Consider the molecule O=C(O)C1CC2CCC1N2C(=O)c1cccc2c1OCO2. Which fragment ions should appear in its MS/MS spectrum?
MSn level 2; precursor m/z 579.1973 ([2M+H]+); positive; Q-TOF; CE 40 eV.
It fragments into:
>30%	149.0239 290.1035
5-30%	272.0916
<5%	124.0766
